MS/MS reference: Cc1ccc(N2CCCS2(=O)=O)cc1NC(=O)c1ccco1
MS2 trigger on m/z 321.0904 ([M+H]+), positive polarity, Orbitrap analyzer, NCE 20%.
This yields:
MZ: [69.0333,161.0710,229.0973,252.0528,253.0643,255.1130,321.0906]
ab: [2,5,16,4,30,3,100]
ann: ["C4H5O+","C9H9N2O+","C13H13N2O2+",null,"C11H13N2O3S+","C15H15N2O2+","C15H17N2O4S+"]
